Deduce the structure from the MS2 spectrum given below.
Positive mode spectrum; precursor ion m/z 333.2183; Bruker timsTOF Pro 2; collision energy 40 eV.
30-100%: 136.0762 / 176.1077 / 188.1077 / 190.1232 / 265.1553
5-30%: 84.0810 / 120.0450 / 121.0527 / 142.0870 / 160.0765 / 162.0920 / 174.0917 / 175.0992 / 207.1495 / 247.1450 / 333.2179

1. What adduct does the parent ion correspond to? [M+H]+
2. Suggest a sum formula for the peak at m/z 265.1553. C14H21N2O3+
3. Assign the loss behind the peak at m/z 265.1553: C5H8
4. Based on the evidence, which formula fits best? C19H28N2O3
5. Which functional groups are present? amide; methoxy; aniline nitrogen; benzene ring; pyrrolidine
6. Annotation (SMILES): COc1ccccc1N1CCC(CNC(=O)COC2CCCC2)C1
